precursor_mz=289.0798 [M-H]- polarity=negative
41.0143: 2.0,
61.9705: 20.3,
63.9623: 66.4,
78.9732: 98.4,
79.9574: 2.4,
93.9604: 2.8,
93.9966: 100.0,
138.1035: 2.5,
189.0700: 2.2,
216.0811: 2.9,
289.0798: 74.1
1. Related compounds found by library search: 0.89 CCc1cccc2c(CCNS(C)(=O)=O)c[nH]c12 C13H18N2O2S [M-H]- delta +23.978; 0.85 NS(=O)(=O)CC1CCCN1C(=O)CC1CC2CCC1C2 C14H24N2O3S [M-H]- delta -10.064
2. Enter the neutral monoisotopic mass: 290.0871
3. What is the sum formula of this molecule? C10H18N4O2S2
4. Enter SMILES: Cc1nsc(N2CCCCC2CNS(C)(=O)=O)n1
5. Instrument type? Orbitrap ID-X, MSn scans merged into one pseudo-MS2
6. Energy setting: stepped or merged NCE 20/40/45/60
